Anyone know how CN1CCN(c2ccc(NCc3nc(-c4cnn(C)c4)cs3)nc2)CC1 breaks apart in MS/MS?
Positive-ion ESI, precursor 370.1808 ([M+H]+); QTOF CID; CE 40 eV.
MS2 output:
m/e	norm. int.
205.1461	0.203
192.1371	1.000
178.0448	0.055
177.1118	0.120
166.0443	0.109
149.0947	0.131
148.0874	0.235
138.0254	0.118
121.0638	0.075
120.0545	0.051
70.0632	0.043
Ion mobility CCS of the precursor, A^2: 193.0
